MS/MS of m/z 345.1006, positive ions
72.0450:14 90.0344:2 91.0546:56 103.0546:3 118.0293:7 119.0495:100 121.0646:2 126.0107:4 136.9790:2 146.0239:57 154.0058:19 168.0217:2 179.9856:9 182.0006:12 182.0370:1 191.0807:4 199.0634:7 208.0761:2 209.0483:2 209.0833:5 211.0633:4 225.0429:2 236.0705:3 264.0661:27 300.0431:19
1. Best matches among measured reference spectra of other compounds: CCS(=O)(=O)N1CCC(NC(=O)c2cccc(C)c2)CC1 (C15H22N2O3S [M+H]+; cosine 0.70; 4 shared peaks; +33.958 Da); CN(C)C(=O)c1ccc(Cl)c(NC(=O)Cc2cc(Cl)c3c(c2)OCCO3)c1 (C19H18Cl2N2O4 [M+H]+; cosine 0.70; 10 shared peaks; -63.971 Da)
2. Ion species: [M+H]+
3. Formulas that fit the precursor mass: C18H17ClN2O3 (+1.6 ppm), C16H19ClF2N2S (+2.2 ppm), C15H21Cl2F3O (+3.4 ppm), C14H21ClF3O2P (+3.9 ppm); 92 CHNOPSFCl formulas within 10 ppm
4. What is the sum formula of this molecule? C18H17ClN2O3
5. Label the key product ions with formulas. 300.0431 C16H11ClNO3+; 264.0661 C16H10NO3+; 146.0239 C8H4NO2+; 119.0495 C8H7O+; 91.0546 C7H7+
6. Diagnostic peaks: 91.0546 = benzyl/tropylium
7. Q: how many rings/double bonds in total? 11
8. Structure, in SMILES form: N(C(=O)C1COc2ccccc21)c1cc(C(=O)N(C)C)ccc1Cl
9. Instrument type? Bruker timsTOF Pro 2
10. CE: 40 eV
11. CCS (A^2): 182.7
